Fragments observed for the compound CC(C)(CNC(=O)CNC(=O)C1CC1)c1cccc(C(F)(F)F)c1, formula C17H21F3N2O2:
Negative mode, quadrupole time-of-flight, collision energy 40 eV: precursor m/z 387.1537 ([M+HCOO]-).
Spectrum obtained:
153.067 <15> C7H9N2O2-
167.068 <7> C10H9F2-
187.074 <100> C10H10F3-
341.149 <20> C17H20F3N2O2-
